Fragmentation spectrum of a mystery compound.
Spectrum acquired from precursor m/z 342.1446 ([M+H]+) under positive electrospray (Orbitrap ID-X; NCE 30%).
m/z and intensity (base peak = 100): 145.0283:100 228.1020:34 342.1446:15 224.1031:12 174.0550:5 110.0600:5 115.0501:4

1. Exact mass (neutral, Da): 341.1376
2. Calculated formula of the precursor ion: C18H20N3O4+
3. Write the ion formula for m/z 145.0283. C9H5O2+
4. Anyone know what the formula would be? C18H19N3O4
5. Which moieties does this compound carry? amide, imide, urea, benzene ring, piperidine, furan
6. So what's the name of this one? 1-[1-(1-benzofuran-2-carbonyl)piperidin-4-yl]-3-methylimidazolidine-2,4-dione
7. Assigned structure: CN1C(=O)CN(C2CCN(C(=O)c3cc4ccccc4o3)CC2)C1=O
